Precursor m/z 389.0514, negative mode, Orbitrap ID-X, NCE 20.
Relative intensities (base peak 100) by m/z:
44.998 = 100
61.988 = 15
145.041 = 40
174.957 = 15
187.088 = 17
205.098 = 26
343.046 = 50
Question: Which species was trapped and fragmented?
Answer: [M+HCOO]-
Question: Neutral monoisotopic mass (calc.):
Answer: 344.0524
Question: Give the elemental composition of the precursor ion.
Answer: C18H18BrN2O3-
Question: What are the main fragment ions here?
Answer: 343.046 C17H16BrN2O-, 187.088 C11H11N2O-, 145.041 C8H5N2O-
Question: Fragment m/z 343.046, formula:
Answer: C17H16BrN2O-
Question: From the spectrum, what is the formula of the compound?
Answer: C17H17BrN2O
Question: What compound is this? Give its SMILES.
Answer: CCCN1C(=O)c2ccccc2NC1c1ccc(Br)cc1
